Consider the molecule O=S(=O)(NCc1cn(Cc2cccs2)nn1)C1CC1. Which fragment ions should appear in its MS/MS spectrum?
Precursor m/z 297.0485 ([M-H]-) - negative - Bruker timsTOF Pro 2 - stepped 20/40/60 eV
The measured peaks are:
strong (>30%): 120.0121 [C3H6NO2S-]
medium (5-30%): 297.0492 [C11H13N4O2S2-] 82.9966 [C4H3S-] 171.0232 79.9820 [H2NO2S-] 105.0019 [C3H5O2S-] 164.0286 [C7H6N3S-]
weak (<5%): 78.9738 [HNO2S-] 191.0394 [C8H7N4S-]
CCS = 173.1
